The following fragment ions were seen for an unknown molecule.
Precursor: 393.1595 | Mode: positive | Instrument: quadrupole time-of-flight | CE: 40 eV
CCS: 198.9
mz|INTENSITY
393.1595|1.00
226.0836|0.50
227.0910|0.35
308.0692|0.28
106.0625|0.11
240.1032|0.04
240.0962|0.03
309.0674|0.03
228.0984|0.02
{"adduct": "[M+Na]+", "formula": "C21H23FN2O3", "smiles": "O=C(COc1ccccc1C(=O)N1CCCCC1)NCc1ccc(F)cc1", "name": "N-[(4-fluorophenyl)methyl]-2-[2-(piperidine-1-carbonyl)phenoxy]acetamide"}
